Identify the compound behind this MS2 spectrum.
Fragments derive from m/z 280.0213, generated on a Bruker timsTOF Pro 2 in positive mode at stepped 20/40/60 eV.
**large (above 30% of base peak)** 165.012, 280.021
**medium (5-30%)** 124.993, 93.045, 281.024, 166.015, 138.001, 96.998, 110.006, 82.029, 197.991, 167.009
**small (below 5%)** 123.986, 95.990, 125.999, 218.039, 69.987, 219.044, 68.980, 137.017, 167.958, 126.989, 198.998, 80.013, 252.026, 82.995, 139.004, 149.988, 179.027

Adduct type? [M+H]+. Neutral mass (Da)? 279.0136. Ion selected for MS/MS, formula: C11H10N3O2S2+. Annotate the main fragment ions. 197.991 C7H6N2OS2+, 165.012 C7H5N2OS+, 96.998 C4H3NS+, 95.990 C4H2NS+, 82.029 C4H4NO+. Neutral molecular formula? C11H9N3O2S2. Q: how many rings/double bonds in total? 9. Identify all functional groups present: thioether, thiophene, pyrimidine. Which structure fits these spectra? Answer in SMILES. c1csc2nc(SCc3ccon3)n(C)c(=O)c12.
